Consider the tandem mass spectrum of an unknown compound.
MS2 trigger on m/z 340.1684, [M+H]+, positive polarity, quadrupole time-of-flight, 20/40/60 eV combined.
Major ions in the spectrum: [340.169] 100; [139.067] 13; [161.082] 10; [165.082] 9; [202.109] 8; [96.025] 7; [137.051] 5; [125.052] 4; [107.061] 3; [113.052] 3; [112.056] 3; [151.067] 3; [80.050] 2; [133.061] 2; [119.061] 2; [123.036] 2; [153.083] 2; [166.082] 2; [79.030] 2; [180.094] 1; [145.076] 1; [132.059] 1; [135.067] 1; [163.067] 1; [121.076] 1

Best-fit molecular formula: C17H18FN7. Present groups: aniline nitrogen, pyridine, piperazine, aryl fluoride. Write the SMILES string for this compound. Fc1cccnc1N1CCN(c2ccc3nnc(C4CC4)n3n2)CC1.
